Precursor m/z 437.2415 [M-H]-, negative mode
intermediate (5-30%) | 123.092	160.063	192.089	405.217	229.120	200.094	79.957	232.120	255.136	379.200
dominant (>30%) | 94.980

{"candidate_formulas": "C14H31F5N8O2 (-0.5 ppm), C22H30N8O2 (-0.9 ppm), C30H31FN2 (+3.8 ppm); 44 CHNOPSFCl formulas within 5 ppm", "formula": "C22H30N8O2", "rdbe": "12", "smiles": "COCCn1cnc2c(N3CC4CN(C(=O)c5cc(C(C)(C)C)[nH]n5)CC4C3)ncnc21", "instrument": "Orbitrap ID-X", "collision_energy": "NCE 60"}
